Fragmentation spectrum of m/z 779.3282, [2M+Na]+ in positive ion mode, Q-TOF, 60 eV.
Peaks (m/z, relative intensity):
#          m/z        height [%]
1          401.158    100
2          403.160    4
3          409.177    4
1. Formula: C21H22N4O3
2. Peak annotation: 401.158 C21H22N4NaO3+
